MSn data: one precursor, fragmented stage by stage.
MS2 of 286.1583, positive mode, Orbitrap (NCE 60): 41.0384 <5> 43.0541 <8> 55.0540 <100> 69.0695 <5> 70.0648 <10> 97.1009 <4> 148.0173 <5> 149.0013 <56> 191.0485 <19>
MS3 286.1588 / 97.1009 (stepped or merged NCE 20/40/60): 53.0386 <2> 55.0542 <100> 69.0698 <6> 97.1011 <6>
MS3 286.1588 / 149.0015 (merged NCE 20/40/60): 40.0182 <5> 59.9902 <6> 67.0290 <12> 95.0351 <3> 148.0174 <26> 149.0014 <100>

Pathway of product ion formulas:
C13H24N3O2S+, minus C6H11N3O2S gives C7H13+
1. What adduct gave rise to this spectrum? [M+H]+
2. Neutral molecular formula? C13H23N3O2S
3. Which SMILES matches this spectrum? C(C)(C)n1cnc(S(=O)(=O)NC2CCCC2(C)C)c1
